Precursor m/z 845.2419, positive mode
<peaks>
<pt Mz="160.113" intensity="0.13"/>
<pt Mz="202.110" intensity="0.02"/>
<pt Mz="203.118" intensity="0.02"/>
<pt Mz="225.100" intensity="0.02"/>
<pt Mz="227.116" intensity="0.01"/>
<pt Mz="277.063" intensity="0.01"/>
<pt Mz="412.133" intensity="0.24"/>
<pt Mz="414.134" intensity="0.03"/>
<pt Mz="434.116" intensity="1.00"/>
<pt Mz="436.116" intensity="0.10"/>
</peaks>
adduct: [2M+Na]+
formula: C21H21N3O4S
name: N-[1-(4-methylphenyl)-2-oxopiperidin-3-yl]-2-(1,2-oxazol-5-yl)benzene-1-sulfonamide
smiles: Cc1ccc(N2CCCC(NS(=O)(=O)c3ccccc3-c3ccno3)C2=O)cc1
instrument: Bruker timsTOF Pro 2
collision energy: 60 eV
ccs: 274.1
